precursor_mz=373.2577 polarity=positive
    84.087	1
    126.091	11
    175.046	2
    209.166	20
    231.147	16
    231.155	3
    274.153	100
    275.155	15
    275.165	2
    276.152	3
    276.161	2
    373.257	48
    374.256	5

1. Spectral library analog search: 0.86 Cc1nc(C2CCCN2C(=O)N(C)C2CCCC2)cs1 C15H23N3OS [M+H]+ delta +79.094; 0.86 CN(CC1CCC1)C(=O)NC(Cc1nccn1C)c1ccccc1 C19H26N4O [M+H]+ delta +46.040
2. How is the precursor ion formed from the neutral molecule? [M+Na]+
3. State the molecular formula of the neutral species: C19H34N4O2
4. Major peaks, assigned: 274.153 C13H21N3NaO2+, 231.147 C12H20N2NaO+, 209.166 C12H21N2O+
5. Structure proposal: CC1CCN(C(=O)NCC(NC(=O)N2CCC(C)CC2)C2CC2)CC1
6. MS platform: Bruker timsTOF Pro 2
7. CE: 40 eV
8. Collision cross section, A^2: 202.7
